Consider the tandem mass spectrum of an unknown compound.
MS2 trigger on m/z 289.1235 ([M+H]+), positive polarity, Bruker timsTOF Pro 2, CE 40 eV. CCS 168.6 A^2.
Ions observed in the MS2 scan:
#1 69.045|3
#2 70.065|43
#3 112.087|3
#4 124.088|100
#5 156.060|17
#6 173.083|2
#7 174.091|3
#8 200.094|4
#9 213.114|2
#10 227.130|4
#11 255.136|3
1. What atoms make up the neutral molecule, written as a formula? C13H16N6S
2. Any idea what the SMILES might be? CCc1nnc(CSc2nnc(C)c(C)c2C#N)n1C
3. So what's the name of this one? 3-{[(5-ethyl-4-methyl-4H-1,2,4-triazol-3-yl)methyl]sulfanyl}-5,6-dimethylpyridazine-4-carbonitrile
